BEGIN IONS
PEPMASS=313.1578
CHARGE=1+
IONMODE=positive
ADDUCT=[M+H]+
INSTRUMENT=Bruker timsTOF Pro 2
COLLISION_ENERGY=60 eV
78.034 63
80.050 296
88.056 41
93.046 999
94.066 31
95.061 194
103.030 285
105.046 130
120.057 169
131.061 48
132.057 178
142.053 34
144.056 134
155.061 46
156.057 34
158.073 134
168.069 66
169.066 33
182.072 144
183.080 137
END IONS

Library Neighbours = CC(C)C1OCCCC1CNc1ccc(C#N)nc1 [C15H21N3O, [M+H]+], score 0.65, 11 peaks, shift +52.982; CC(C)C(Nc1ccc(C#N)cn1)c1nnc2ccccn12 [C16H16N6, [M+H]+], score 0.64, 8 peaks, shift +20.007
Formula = C16H17FN6
Groups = tertiary amine, nitrile, pyridine, pyrrolidine, pyrimidine
Smiles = N#Cc1cccnc1NCC1CC(F)CN1Cc1cncnc1
